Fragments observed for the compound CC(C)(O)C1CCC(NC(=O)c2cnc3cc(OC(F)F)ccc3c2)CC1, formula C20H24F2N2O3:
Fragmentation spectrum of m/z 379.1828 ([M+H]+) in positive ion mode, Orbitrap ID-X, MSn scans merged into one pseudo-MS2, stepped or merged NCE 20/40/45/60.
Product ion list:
63.0229 191
67.0541 249
69.0698 98
81.0698 255
82.0650 120
89.0385 384
116.0494 229
123.1167 190
138.1276 402
144.0443 835
146.0600 310
162.0550 291
189.0659 402
194.0412 441
196.0568 99
212.0519 136
222.0363 999
224.0519 711
239.0627 830
379.1830 658
